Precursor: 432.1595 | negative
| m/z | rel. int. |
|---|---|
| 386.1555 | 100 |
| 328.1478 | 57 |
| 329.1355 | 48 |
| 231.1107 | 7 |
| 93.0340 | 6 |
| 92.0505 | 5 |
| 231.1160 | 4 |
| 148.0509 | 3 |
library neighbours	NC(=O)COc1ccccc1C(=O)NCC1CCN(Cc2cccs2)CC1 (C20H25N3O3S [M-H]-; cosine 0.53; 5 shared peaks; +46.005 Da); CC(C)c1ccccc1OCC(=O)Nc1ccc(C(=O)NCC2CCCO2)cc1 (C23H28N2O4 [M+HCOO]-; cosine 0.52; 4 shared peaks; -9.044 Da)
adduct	[M+HCOO]-
neutral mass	387.1617
formula	C20H25N3O3S
precursor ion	C21H26N3O5S-
neutral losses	CH2O2 (formic acid from the adduct) to 386.1555
groups	amide, tertiary amine, benzene ring, piperidine, thiophene
smiles	NC(=O)COc1ccc(C(=O)NCC2CCN(Cc3cccs3)CC2)cc1
instrument	Bruker timsTOF Pro 2
collision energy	20/40/60 eV combined
ccs	213.8
